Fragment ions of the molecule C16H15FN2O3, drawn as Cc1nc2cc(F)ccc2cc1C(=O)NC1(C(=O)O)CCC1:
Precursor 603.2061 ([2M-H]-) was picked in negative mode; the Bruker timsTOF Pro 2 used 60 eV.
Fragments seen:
msms = {160.057: (999, "C10H7FN-"), 162.072: (25, "C10H9FN-"), 229.078: (629, "C13H10FN2O-"), 257.110: (213, "C15H14FN2O-"), 273.068: (33, "C14H10FN2O3-"), 301.100: (108, "C16H14FN2O3-")}
